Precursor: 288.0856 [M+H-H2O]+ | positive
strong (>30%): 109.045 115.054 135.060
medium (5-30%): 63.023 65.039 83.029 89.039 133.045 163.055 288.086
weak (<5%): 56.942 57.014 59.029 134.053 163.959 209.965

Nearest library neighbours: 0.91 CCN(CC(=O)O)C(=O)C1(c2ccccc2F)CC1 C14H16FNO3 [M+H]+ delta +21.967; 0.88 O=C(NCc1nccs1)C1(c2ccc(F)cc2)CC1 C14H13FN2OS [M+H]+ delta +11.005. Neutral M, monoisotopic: 305.0886. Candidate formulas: C7H18F2N5O2PS (+0.7 ppm), C16H16FNO2S (+1.0 ppm), C7H17ClFN5O5 (-4.4 ppm); 20 CHNOPSFCl formulas within 5 ppm. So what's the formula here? C16H16FNO2S. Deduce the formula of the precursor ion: C16H15FNOS+. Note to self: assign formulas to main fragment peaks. 135.060 C9H8F+, 115.054 C9H7+, 109.045 C7H6F+. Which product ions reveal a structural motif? 109.045 = fluorobenzyl. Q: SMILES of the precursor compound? O=C(NCC(O)c1cccs1)C1(c2ccc(F)cc2)CC1. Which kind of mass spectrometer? Orbitrap ID-X, MSn scans merged into one pseudo-MS2. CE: stepped or merged NCE 20/30/40/60.
